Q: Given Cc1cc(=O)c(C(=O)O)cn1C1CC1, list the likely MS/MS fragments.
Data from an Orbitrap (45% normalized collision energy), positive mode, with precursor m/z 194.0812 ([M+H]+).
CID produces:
Mz = 194.081, I = 1.000, assignment = C10H12NO3+
Mz = 176.071, I = 0.136, assignment = C10H10NO2+
Mz = 166.050, I = 0.021, assignment = C8H8NO3+
Mz = 148.076, I = 0.066, assignment = C9H10NO+
Mz = 136.039, I = 0.072, assignment = C7H6NO2+
Mz = 132.081, I = 0.054, assignment = C9H10N+
Mz = 122.023, I = 0.020, assignment = C6H4NO2+
Mz = 120.081, I = 0.049, assignment = C8H10N+
Mz = 108.081, I = 0.090, assignment = C7H10N+
Mz = 108.044, I = 0.037, assignment = C6H6NO+
Mz = 81.070, I = 0.187
Mz = 80.049, I = 0.027, assignment = C5H6N+
Mz = 79.054, I = 0.094
Mz = 67.054, I = 0.092
Mz = 41.039, I = 0.402, assignment = C3H5+
